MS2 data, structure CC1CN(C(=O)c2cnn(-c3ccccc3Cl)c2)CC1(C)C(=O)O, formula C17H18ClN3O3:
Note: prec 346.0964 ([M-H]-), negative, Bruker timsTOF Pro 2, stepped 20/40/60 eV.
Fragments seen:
INTENSE: [346.096 [C17H17ClN3O3-] 302.109 [C16H17ClN3O-]]
MODERATE: [150.011 275.098 126.012 141.047 150.007 177.020]
CCS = 192.0
